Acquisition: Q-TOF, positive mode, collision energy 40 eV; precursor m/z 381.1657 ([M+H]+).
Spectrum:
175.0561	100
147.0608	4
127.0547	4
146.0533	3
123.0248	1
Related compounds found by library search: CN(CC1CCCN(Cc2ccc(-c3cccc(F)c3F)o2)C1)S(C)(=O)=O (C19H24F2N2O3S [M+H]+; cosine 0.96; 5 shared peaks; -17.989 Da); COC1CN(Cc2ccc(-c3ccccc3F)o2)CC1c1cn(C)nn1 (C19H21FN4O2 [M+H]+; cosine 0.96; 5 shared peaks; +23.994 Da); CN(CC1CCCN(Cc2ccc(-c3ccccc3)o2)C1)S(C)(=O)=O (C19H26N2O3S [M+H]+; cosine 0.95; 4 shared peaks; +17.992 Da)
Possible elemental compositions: C9H26F2N8O2S2 (-1.0 ppm), C20H29O3PS (+2.4 ppm), C19H25FN2O3S (+3.8 ppm); 104 CHNOPSFCl formulas within 10 ppm
Deduce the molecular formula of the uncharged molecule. C19H25FN2O3S
Note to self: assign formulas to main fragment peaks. 175.0561 C11H8FO+, 147.0608 C10H8F+, 146.0533 C10H7F+, 127.0547 C10H7+
Identity: N-[(1-{[5-(4-fluorophenyl)furan-2-yl]methyl}piperidin-3-yl)methyl]-N-methylmethanesulfonamide
Which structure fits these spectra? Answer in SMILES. CN(CC1CCCN(Cc2ccc(-c3ccc(F)cc3)o2)C1)S(C)(=O)=O
